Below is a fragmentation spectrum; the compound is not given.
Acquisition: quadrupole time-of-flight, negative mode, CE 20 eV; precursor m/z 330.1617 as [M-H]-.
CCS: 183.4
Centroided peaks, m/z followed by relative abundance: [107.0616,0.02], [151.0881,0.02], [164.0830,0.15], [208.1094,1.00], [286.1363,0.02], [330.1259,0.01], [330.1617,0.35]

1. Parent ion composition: C18H21FN3O2-
2. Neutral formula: C18H22FN3O2
3. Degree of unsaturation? 9
4. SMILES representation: CC1Cc2c(C(=O)N(C)CCc3ccc(F)cc3)n[nH]c2C(C)O1
